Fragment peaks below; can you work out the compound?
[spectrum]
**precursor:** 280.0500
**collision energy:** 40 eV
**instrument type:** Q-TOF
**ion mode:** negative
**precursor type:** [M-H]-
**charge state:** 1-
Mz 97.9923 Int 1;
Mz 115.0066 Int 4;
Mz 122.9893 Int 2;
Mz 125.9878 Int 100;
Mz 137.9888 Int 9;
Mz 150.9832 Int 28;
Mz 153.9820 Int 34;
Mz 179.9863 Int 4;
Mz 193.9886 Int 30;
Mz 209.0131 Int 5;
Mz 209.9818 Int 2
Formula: C12H12ClN3O3
Smiles: CCc1nonc1NC(=O)c1ccc(OC)c(Cl)c1
Name: 3-chloro-N-(4-ethyl-1,2,5-oxadiazol-3-yl)-4-methoxybenzamide
